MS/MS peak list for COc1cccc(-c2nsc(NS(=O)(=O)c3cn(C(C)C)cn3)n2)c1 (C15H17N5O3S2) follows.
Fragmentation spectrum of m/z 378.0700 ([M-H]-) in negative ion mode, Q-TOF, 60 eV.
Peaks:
Major [>30%]: 103.9686 / 106.0287 / 213.0455 | Moderate [5-30%]: 108.0691 [C6H8N2-] / 109.0400 / 124.0642 / 169.9905 / 170.9994 | Minor [<5%]: 87.9730 / 134.0722 / 182.9966
